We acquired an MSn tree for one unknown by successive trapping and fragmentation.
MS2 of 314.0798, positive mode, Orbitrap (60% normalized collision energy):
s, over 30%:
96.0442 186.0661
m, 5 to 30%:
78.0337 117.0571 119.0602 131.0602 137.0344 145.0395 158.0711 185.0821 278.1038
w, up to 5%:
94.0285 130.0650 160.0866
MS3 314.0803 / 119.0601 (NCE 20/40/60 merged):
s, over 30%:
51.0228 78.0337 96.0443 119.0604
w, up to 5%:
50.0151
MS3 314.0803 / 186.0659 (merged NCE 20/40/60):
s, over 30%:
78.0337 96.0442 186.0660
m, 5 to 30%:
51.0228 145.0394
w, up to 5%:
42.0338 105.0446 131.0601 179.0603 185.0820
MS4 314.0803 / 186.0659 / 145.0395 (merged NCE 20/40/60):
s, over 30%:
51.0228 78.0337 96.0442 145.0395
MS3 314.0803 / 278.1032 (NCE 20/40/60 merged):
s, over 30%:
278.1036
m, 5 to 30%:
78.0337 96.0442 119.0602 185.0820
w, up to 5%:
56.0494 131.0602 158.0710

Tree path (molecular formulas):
C15H13ClN5O+, minus C5H5ClN2 gives C10H8N3O+, minus C2H3N gives C8H5N2O+
C15H13ClN5O+, minus ClH gives C15H12N5O+
How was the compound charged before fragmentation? [M+H]+
Empirical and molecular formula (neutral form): C15H12ClN5O
Structure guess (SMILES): Cc1c(C(=O)Nc2cccnc2Cl)cnn1-c1ccccn1
